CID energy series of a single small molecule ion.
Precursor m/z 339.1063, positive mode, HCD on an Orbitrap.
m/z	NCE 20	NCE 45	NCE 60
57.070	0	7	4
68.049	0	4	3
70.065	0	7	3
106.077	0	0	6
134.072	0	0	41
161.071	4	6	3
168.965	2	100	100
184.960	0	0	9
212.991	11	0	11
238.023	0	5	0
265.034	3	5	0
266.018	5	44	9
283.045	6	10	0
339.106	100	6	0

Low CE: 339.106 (C16H24BrN2O+) most intense. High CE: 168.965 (C7H6Br+) most intense.
adduct	[M+H]+
fragments	266.018 C12H13BrNO+; 212.991 C9H10BrO+; 168.965 C7H6Br+; 134.072 C9H10O+
formula	C16H23BrN2O
smiles	CCOc1ccc(Br)cc1CNC1CN2CCC1CC2
name	N-(5-bromo-2-ethoxybenzyl)-1-azabicyclo[2.2.2]octan-3-amine
